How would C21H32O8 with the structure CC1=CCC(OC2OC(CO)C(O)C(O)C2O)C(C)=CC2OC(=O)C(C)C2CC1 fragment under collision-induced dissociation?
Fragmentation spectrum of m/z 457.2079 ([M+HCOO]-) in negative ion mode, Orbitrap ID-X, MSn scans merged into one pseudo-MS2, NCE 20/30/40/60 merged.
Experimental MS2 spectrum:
44.9978:100[CHO2-] 59.0135:4[C2H3O2-] 71.0134:2[C3H3O2-] 411.2003:11 457.2059:7
